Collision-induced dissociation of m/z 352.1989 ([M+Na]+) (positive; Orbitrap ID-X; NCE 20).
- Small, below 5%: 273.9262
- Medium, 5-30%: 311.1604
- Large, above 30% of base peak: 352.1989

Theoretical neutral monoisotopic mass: 329.2103. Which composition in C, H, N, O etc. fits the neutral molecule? C19H27N3O2. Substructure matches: amide, pyrrolidine. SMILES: CC(C)(C)c1ccc(OCC2CCN(C(=O)C3CC=CC3)C2)nn1.
